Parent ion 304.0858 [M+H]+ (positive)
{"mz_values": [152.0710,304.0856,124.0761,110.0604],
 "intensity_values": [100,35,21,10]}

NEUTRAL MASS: 303.0775
CANDIDATE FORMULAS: C15H14ClN3O2 (+3.5 ppm), C9H16ClF2N3O4 (-4.0 ppm), C8H8F3N9O (-6.2 ppm), C10H11F6N3O (-7.0 ppm), C16H9N5O2 (+9.6 ppm); 48 CHNOPSFCl formulas within 10 ppm
FORMULA: C15H14ClN3O2
RDBE: 10
SMILES: Cc1cnc(CCCc2nc(-c3ccccc3Cl)no2)o1
NAME: 3-(2-chlorophenyl)-5-[3-(5-methyl-1,3-oxazol-2-yl)propyl]-1,2,4-oxadiazole
INSTRUMENT: Bruker timsTOF Pro 2
COLLISION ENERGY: 20 eV
CCS: 166.7
